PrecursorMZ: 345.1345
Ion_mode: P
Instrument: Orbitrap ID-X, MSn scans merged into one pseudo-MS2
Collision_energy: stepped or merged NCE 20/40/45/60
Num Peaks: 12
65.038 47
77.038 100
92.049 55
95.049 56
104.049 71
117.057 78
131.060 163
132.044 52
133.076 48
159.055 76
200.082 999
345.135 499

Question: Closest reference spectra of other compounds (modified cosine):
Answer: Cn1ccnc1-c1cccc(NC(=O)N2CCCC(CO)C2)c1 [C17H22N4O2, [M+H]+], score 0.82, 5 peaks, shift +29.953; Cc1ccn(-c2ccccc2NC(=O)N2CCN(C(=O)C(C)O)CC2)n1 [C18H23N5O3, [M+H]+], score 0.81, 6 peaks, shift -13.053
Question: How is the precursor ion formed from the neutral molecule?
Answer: [M+H]+
Question: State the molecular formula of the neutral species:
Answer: C20H16N4O2
Question: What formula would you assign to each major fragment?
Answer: 200.082 C11H10N3O+, 159.055 C9H7N2O+, 117.057 C8H7N+, 77.038 C6H5+
Question: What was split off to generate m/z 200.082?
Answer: C9H7NO
Question: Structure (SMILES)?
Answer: Cc1cc(NC(=O)c2cc(-c3ccccc3)on2)n(-c2ccccc2)n1
